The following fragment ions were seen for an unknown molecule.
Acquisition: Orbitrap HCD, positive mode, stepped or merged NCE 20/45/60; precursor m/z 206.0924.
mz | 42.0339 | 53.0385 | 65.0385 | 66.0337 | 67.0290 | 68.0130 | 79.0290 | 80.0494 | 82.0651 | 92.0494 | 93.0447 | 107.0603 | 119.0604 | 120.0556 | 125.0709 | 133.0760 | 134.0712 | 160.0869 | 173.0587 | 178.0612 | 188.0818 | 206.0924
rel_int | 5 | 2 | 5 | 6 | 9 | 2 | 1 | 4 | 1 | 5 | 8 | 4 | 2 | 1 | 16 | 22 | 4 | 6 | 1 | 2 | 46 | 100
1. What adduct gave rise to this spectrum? [M+H]+
2. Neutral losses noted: H2O (water) to 188.0818; CH2O2 (formic acid (or H2O + CO)) to 160.0869
3. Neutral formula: C10H11N3O2
4. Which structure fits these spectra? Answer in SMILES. Cc1cc(C)n2nc(C)c(C(=O)O)c2n1
